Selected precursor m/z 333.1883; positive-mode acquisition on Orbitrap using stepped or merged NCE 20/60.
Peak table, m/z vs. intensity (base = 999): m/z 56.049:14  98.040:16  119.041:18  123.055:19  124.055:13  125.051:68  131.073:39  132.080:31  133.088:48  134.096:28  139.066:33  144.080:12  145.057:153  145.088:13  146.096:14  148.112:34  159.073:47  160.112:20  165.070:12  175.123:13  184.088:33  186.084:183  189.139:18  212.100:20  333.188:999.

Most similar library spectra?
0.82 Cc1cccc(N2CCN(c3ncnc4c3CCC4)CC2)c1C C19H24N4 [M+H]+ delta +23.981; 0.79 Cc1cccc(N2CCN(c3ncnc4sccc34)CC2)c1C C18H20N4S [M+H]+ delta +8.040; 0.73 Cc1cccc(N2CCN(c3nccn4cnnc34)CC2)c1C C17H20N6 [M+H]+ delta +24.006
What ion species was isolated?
[M+H]+
So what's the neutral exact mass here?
332.1813
Assigned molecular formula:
C18H22F2N4
Major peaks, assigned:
186.084 C8H10F2N3+, 145.057 C6H7F2N2+, 125.051 C6H6FN2+
Compound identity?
4-(difluoromethyl)-6-[4-(2,3-dimethylphenyl)piperazin-1-yl]-2-methylpyrimidine
Translate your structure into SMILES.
Cc1nc(C(F)F)cc(N2CCN(c3cccc(C)c3C)CC2)n1
